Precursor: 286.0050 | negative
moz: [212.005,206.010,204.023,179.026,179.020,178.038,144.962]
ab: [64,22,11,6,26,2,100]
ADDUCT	[M-H]-
CANDIDATE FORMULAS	C8H12ClF2N3S2 (-2.3 ppm), C12H11Cl2NO3 (+2.4 ppm), C7H9F3N3O2PS (+6.1 ppm); 48 CHNOPSFCl formulas within 10 ppm
FORMULA	C12H11Cl2NO3
GROUPS	carboxylic acid, amide, benzene ring, aryl chloride
SMILES	O=C(O)CN(C(=O)c1cccc(Cl)c1Cl)C1CC1
INSTRUMENT	Bruker timsTOF Pro 2
COLLISION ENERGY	40 eV
CCS	161.6
